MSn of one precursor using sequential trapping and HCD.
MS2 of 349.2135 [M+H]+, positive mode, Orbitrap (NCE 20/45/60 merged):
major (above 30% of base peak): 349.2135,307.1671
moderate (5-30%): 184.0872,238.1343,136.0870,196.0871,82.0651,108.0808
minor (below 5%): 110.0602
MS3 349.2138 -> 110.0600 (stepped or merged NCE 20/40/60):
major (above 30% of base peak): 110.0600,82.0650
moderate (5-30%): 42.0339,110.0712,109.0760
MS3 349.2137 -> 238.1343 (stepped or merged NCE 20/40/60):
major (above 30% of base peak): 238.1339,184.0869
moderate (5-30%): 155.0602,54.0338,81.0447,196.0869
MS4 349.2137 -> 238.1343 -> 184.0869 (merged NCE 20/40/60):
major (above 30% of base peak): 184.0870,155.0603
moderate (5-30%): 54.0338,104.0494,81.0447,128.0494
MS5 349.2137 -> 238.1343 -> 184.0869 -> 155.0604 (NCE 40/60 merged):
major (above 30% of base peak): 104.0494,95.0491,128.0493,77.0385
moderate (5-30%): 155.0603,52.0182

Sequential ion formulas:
C20H25N6+ -(C5H9N3)-> C15H16N3+ -(C4H6)-> C11H10N3+ -(CH3N)-> C10H7N2+
FORMULA	C20H24N6
SMILES	CC(C)n1cnnc1C1CCN(c2ccnc(-c3ccccc3)n2)CC1
